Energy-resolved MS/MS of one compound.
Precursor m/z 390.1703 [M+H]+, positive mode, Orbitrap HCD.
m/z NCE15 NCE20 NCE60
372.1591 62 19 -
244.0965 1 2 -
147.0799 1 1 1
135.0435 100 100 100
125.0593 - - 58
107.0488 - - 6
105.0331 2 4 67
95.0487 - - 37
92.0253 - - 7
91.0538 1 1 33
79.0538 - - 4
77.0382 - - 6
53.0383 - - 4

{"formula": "C24H23NO4", "smiles": "CCC(Oc1cccc(NC(=O)c2cccc(OC)c2)c1)C(=O)c1ccccc1"}
